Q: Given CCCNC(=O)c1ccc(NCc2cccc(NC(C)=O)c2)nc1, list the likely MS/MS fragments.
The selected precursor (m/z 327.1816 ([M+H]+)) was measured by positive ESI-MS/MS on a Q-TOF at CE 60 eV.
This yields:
106.065(100) 79.054(23) 77.039(21) 148.076(13) 107.049(6) 121.040(2)
78.034(2)
CCS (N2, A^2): 182.4
